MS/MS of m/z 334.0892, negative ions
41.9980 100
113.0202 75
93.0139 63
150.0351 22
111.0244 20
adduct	[M-H]-
neutral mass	335.0969
candidate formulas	C17H15F2NO4 (-1.3 ppm), C20H14FNO3 (+2.1 ppm), C9H17ClF3N5O3 (-2.2 ppm), C18H16F3NS (+2.7 ppm), C16H13N7S (+3.5 ppm); 40 CHNOPSFCl formulas within 5 ppm
formula	C17H15F2NO4
rdbe	10
smiles	CC(O)(CNC(=O)c1ccc(F)cc1F)c1ccc2c(c1)OCO2
instrument	Orbitrap ID-X
collision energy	NCE 60
